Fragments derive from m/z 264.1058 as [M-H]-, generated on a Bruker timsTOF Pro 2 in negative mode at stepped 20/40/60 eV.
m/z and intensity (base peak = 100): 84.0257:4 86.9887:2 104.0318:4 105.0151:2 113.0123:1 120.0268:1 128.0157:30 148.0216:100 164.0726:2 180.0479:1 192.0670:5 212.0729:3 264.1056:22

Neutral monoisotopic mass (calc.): 265.1126
Determine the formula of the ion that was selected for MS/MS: C11H16F2NO4-
Give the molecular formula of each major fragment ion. 192.0670 C10H10NO3-, 148.0216 C5H4F2NO2-, 128.0157 C5H3FNO2-
Suggest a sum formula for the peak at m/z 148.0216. C5H4F2NO2-
Anyone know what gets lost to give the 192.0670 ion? CH6F2O
Identify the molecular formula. C11H17F2NO4
In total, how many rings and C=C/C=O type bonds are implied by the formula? 3
Which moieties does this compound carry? ester; amide; alcohol; methoxy
Candidate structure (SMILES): COC(=O)C(C)NC(=O)C(F)(F)C1(O)CCCC1
